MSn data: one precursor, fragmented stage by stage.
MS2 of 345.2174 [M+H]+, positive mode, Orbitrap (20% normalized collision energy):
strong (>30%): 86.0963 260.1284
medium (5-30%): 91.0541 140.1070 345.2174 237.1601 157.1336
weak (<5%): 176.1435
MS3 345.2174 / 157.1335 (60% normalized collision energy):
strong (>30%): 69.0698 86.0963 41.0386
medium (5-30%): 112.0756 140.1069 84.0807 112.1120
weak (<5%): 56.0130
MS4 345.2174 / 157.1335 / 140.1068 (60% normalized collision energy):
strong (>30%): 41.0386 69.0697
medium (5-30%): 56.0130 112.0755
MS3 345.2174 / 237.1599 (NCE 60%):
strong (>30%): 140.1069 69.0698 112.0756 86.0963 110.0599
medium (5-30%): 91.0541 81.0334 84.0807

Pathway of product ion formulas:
C20H29N2O3+, minus C12H12O2 gives C8H17N2O+, minus H3N gives C8H14NO+
C20H29N2O3+, minus C7H8O gives C13H21N2O2+
Question: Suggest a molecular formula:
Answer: C20H28N2O3
Question: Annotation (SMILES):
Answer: O=C(NCCC(=O)N1CCCCC1)C1CC(OCc2ccccc2)C1
